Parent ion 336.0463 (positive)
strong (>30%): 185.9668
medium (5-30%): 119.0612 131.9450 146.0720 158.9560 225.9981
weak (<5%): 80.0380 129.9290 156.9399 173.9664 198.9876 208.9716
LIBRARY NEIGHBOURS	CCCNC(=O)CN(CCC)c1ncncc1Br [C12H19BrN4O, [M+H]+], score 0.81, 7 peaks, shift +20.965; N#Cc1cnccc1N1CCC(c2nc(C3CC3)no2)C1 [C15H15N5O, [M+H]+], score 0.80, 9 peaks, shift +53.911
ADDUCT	[M+H]+
NEUTRAL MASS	335.0382
FORMULA	C13H14BrN5O
RDBE	9
GROUPS	pyrrolidine; pyrimidine; aryl bromide
SMILES	Brc1cncnc1N1CCC(c2nc(C3CC3)no2)C1
INSTRUMENT	Bruker timsTOF Pro 2
COLLISION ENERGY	60 eV
CCS	170.2
